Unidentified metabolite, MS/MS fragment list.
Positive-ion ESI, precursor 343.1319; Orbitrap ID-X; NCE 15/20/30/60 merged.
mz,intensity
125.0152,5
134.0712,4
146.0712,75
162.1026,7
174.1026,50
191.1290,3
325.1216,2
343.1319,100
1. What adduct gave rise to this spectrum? [M+H]+
2. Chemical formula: C18H19ClN4O
3. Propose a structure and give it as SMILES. CCn1c(CCNC(=O)Cc2ccc(Cl)cc2)nc2cccnc21
4. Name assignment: 2-(4-CHLOROPHENYL)-N-(2-{3-ETHYL-3H-IMIDAZO[4,5-B]PYRIDIN-2-YL}ETHYL)ACETAMIDE
